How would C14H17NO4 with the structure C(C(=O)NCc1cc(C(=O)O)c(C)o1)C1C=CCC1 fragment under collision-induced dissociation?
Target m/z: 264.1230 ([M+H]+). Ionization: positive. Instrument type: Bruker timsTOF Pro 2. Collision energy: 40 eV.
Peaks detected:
Ion at 79.0182, int. 11 "C5H3O+"
Ion at 84.0810, int. 3 "C5H10N+"
Ion at 93.0337, int. 7 "C6H5O+"
Ion at 121.0288, int. 100 "C7H5O2+"
Ion at 126.0923, int. 4 "C7H12NO+"
Ion at 139.0394, int. 100 "C7H7O3+"
CCS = 165.3
